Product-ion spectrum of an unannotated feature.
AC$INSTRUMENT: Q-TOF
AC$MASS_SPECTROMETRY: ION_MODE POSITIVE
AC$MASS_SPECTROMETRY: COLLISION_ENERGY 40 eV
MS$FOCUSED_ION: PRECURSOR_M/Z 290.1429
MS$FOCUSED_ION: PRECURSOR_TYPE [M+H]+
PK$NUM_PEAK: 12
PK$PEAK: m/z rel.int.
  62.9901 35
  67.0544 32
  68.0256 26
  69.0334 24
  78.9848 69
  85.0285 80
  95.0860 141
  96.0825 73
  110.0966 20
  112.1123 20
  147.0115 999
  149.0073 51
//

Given [M+H]+, one obtains M = 290.1429 - 1.0073 = 289.1356 Da.
Within 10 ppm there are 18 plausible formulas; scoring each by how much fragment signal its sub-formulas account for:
C12H21FN3O2P +0.3 ppm, 94%
C13H21ClFN3O -0.3 ppm, 90%
C11H17F2N5O2 +2.0 ppm, 90%
C13H23NO4S +2.9 ppm, 97%
C14H16FN5O +6.0 ppm, 90%
Assigning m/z 62.9901 as CH3OS+ works for C13H23NO4S; the same peak has no subformula in C12H21FN3O2P.
Most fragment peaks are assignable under C13H23NO4S, so it is kept (+2.9 ppm, RDBE 3).
Here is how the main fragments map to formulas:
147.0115 C5H7O3S+, loss of C8H17NO
96.0825 C6H10N+, loss of C7H14O4S
95.0860 C7H11+, loss of C6H13NO4S
78.9848 CH3O2S+, loss of C12H21NO2
62.9901 CH3OS+, loss of C12H21NO3
Portions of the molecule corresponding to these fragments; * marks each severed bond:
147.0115 *C(=O)C1(S(C)(=O)=O)CC1
78.9848 *S(C)(=O)=O
We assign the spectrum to 1-(1-methanesulfonylcyclopropanecarbonyl)-4-methoxy-3,3-dimethylpiperidine, formula C13H23NO4S, SMILES COC1CCN(C(=O)C2(S(C)(=O)=O)CC2)CC1(C)C.
